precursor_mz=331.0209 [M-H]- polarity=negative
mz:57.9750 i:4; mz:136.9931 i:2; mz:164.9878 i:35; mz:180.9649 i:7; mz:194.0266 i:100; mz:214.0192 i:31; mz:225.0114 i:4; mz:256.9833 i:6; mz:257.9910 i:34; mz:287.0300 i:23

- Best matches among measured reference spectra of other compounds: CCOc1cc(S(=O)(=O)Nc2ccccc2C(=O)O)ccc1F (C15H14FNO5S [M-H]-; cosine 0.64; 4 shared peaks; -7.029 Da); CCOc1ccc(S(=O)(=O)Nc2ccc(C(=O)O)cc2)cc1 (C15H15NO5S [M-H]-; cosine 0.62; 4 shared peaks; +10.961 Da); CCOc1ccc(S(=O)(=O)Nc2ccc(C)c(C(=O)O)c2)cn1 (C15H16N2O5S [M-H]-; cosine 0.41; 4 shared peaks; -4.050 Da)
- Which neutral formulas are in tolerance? C15H12N2O3S2 (-2.3 ppm), C11H9FN2O9 (-3.1 ppm), C7H11ClF2N6O3S (+3.6 ppm), C13H3F3N6O2 (+3.7 ppm); 59 CHNOPSFCl formulas within 5 ppm
- Which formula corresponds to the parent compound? C15H12N2O3S2
- What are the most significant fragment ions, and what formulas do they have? 287.0300 C14H11N2OS2-, 256.9833 C12H5N2OS2-, 180.9649 C7H3NOS2-
- Which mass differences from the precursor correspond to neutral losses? CO2 (carbon dioxide) to 287.0300
- What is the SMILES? CCOc1ccc2nc(Sc3ncccc3C(=O)O)sc2c1
- Molecule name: 2-[(6-ethoxy-1,3-benzothiazol-2-yl)sulfanyl]nicotinic acid
- MS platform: Orbitrap ID-X
- CE: NCE 15/20/60 merged
